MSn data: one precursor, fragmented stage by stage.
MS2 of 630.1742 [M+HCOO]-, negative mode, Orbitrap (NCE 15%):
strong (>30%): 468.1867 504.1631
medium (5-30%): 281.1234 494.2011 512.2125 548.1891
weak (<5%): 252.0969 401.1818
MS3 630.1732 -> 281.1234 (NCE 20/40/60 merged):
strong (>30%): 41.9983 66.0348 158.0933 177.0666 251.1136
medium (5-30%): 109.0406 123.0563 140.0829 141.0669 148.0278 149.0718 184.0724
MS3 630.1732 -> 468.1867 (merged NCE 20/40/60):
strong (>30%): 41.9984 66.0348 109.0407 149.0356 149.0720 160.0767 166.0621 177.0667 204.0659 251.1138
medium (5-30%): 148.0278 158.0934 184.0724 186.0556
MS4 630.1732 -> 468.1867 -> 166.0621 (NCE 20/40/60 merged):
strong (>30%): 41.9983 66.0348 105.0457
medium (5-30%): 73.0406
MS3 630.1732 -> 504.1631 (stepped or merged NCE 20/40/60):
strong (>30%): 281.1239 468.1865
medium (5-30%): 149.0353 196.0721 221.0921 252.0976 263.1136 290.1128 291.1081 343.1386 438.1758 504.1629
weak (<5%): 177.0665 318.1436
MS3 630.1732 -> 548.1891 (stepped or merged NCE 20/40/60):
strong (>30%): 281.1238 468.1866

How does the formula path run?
C26H34Cl2N5O9- -(CH3ClO2)-> C25H31ClN5O7-
1. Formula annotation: C25H33Cl2N5O7
2. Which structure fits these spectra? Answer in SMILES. CCC1NC(=O)C2C(Cl)C(Cl)CN2C(=O)C(C(C)O)NC(=O)CC(c2ccccc2)NC(=O)C(CO)NC1=O
3. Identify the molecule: Astin A
4. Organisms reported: Aster tataricus
